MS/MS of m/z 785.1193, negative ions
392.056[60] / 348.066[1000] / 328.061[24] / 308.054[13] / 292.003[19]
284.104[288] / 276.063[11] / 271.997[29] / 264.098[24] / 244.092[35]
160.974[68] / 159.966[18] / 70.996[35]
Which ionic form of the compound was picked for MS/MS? [2M-H]-. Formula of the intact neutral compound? C14H17F2N3O4S2. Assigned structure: Cc1cc(S(=O)(=O)Nc2cn(CC(C)C)nc2C(F)F)sc1C(=O)O. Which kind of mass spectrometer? Bruker timsTOF Pro 2. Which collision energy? 60 eV. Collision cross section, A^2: 253.7.
